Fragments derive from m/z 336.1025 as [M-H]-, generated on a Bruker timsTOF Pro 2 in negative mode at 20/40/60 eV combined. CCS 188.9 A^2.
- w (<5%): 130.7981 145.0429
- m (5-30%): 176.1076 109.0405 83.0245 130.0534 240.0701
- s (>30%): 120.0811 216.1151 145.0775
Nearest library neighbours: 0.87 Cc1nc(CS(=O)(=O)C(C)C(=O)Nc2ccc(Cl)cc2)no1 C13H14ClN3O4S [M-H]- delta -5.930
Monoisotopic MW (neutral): 337.1096
Neutral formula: C15H19N3O4S
Assign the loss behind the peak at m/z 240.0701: C4H4N2O
Proposed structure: c1cc(CC)ccc1NC(=O)C(C)S(=O)(=O)Cc1noc(C)n1
